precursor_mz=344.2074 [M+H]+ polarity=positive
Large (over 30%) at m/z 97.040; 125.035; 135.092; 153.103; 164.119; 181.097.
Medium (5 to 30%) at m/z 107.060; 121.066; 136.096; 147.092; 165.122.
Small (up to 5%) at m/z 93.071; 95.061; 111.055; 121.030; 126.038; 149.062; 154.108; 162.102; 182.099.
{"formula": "C18H25N5O2", "fragments": "181.097 C9H13N2O2+, 164.119 C9H14N3+, 153.103 C8H13N2O+, 147.092 C9H11N2+, 135.092 C8H11N2+, 125.035 C5H5N2O2+, 107.060 C6H7N2+, 97.040 C4H5N2O+", "smiles": "C1CCC(c2ncccn2)CN1C(=O)Cc1cc(=O)n(CC(C)C)[nH]1", "instrument": "Bruker timsTOF Pro 2", "collision_energy": "40 eV", "ccs": "185.3"}
